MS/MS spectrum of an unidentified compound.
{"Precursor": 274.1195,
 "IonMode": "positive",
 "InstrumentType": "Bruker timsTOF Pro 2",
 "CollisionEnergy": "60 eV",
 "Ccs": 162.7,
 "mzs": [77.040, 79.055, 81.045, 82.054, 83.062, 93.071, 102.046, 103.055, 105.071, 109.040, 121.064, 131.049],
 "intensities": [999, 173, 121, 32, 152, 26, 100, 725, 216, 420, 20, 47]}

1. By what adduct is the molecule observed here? [M+H]+
2. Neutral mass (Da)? 273.1113
3. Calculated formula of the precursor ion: C14H16N3O3+
4. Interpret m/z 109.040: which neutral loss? C9H11NO2
5. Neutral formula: C14H15N3O3
6. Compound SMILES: Cn1nccc1C(=O)NCCc1ccc(C(=O)O)cc1
